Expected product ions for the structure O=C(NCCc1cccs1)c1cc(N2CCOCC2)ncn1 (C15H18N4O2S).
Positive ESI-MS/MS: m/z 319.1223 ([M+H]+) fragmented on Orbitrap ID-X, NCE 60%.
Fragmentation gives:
- low abundance [up to 5%]: 44.979, 78.046, 105.045, 221.104
- less abundant [5 to 30%]: 67.054, 95.049
- abundant [over 30%]: 111.026, 137.071
